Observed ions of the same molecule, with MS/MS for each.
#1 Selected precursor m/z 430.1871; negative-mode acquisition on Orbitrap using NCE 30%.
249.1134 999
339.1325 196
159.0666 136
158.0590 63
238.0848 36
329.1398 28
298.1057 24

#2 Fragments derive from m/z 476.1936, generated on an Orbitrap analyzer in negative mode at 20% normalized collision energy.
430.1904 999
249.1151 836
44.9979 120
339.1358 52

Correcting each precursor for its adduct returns 431.1944 from 430.1871 as [M-H]-; 431.1954 from 476.1936 as [M+HCOO]-.
- What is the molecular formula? C24H25N5O3
- Key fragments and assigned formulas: from the [M-H]- precursor, 339.1325 C17H17N5O3-; 238.0848 C13H10N4O-
- Give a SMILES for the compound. COCCNC(=O)Cc1c(C)n(Cc2ccccc2)c2nc(-c3ccccc3)nn2c1=O
- Assigned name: 2-{4-BENZYL-5-METHYL-7-OXO-2-PHENYL-4H,7H-[1,2,4]TRIAZOLO[1,5-A]PYRIMIDIN-6-YL}-N-(2-METHOXYETHYL)ACETAMIDE
